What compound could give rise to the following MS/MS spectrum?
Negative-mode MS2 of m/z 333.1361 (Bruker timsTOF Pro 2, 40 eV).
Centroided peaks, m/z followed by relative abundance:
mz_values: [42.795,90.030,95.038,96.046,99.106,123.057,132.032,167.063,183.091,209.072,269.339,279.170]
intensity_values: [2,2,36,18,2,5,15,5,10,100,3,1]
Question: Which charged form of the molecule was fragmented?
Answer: [M-H]-
Question: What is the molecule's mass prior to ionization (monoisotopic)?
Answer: 334.1430
Question: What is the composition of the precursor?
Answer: C19H17N4O2-
Question: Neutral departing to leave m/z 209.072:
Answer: C6H8N2O
Question: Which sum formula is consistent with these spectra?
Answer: C19H18N4O2
Question: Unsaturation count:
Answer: 13
Question: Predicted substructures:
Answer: amide; aniline nitrogen; benzene ring
Question: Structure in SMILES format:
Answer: N(C(=O)Cn1nc(C)ccc1=O)c1ccccc1Nc1ccccc1
Question: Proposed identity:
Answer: 2-(3-methyl-6-oxo-1,6-dihydropyridazin-1-yl)-N-[2-(phenylamino)phenyl]acetamide
